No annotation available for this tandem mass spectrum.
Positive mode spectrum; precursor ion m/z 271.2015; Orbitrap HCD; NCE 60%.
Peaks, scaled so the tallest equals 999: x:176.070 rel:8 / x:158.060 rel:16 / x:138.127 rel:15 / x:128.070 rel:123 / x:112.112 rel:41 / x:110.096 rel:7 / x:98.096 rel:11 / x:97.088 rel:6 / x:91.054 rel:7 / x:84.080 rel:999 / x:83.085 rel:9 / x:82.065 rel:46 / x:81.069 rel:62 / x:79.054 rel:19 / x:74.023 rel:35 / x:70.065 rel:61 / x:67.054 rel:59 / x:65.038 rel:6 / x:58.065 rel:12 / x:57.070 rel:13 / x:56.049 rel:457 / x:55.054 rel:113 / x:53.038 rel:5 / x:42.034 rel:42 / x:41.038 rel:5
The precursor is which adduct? [M+H]+. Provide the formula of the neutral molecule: C14H26N2O3. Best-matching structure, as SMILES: CCOC(=O)N1CCC(NCC2CCCC2O)CC1.
